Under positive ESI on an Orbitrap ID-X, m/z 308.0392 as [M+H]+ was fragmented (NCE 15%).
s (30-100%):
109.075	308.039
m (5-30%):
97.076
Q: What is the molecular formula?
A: C13H14BrN3O
Q: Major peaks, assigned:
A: 109.075 C6H9N2+; 97.076 C5H9N2+
Q: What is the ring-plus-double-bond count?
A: 8
Q: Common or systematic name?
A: 3-bromo-N-[(1,5-dimethyl-1H-pyrazol-4-yl)methyl]benzamide
Q: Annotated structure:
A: Cc1c(CNC(=O)c2cccc(Br)c2)cnn1C
